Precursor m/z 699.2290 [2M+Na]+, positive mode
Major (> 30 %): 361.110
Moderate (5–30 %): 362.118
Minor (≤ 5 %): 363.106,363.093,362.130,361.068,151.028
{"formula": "C18H18N4OS", "instrument": "Bruker timsTOF Pro 2", "collision_energy": "40 eV", "ccs": "262.1"}
